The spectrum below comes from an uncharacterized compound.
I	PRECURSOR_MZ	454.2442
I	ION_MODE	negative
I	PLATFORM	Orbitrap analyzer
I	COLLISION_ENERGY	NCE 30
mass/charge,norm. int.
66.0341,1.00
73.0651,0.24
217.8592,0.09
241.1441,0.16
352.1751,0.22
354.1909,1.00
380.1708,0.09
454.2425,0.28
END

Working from [M-H]-: M = 454.2442 + 1.0073 = 455.2515 Da.
5 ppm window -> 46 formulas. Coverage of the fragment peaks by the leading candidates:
C18H34N9O3P -1.6 ppm, 97%
C20H38FNO9 -3.5 ppm, 97%
C24H33N5O4 -3.9 ppm, 97%
Parsimony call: C24H33N5O4 (-3.9 ppm, RDBE 11) beats C18H34N9O3P, which covers the fragments equally but needs more heteroatom kinds.
Annotated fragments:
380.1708 C20H22N5O3-, loss of C4H10O
354.1909 C19H24N5O2-, loss of a Boc group, as isobutene + CO2 (C5H8O2)
352.1751 C19H22N5O2-, loss of C5H10O2
73.0651 C4H9O-, loss of C20H23N5O3
66.0341 C4H4N-, loss of C20H28N4O4
Confirmed: Cc1cc(N2CCN(C3CC(C(=O)O)N(C(=O)OC(C)(C)C)C3)CC2)n(-c2ccccc2)n1 (C24H33N5O4).
